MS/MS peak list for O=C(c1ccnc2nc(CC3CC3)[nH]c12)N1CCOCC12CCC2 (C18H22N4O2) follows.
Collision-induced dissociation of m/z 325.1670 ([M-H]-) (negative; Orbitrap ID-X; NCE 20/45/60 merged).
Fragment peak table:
131.0483 Th, 0.16
171.0796 Th, 0.09
172.0873 Th, 0.33
174.0666 Th, 0.02
214.0979 Th, 0.04
216.0771 Th, 0.17
241.1088 Th, 0.02
251.1297 Th, 0.04
253.1089 Th, 0.04
267.1245 Th, 0.04
269.1403 Th, 0.08
279.1244 Th, 0.03
297.1353 Th, 0.10
325.1670 Th, 1.00
